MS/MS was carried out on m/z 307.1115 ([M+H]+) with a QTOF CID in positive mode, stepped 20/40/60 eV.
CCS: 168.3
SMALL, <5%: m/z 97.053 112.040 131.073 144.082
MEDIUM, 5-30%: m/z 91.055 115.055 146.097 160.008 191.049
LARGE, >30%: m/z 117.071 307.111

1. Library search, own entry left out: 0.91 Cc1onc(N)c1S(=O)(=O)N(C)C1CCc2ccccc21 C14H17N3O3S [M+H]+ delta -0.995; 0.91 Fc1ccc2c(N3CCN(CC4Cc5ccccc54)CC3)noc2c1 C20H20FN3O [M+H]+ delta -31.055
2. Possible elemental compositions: C15H18N2O3S (+1.3 ppm), C12H22ClF3OS (+3.3 ppm), C18H14F4 (+3.5 ppm), C13H23O4PS (-4.1 ppm); 51 CHNOPSFCl formulas within 10 ppm
3. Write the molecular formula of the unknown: C15H18N2O3S
4. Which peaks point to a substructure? 91.055 = benzyl/tropylium
5. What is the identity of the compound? N-(2,3-dihydro-1H-inden-2-yl)-N,3,5-trimethyl-1,2-oxazole-4-sulfonamide
6. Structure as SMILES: Cc1noc(C)c1S(=O)(=O)N(C)C1Cc2ccccc2C1
